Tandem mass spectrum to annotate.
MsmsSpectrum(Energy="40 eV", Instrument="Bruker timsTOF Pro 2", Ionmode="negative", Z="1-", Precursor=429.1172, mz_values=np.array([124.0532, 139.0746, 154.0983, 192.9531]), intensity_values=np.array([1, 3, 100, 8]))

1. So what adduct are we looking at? [M-H]-
2. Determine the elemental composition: C18H24ClFN4O3S
3. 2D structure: CCN(CC)Cc1nc(C2(NS(=O)(=O)c3cc(F)cc(Cl)c3)CCCC2)no1
